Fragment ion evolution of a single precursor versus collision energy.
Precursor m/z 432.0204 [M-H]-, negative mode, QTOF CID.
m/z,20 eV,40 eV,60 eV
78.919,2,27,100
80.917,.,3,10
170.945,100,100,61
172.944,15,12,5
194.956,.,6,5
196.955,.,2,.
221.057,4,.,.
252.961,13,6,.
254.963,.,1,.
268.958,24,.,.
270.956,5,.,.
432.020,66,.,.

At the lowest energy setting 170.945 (C6H4BrO-) is the base peak; at the highest, 78.919 (Br-) is.
Q: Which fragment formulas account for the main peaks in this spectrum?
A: 170.945 C6H4BrO-; 78.919 Br-
Q: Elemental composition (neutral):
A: C18H16BrN3O5
Q: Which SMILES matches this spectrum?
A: COc1ccc(-c2nonc2NC(=O)COc2ccc(Br)cc2)cc1OC
